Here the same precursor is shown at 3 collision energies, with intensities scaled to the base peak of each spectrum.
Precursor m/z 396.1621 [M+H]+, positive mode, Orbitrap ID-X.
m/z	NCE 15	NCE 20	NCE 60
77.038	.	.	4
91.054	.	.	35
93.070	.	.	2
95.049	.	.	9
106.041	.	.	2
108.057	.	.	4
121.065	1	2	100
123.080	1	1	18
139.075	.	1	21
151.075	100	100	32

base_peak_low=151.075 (C9H11O2+); base_peak_high=121.065 (C8H9O+)
Assign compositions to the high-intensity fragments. 151.075 C9H11O2+, 139.075 C8H11O2+, 123.080 C8H11O+, 121.065 C8H9O+, 91.054 C7H7+. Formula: C23H22FNO4. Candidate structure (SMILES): COc1ccc(OC)c(CN(C(C)=O)c2cc(F)ccc2Oc2ccccc2)c1.
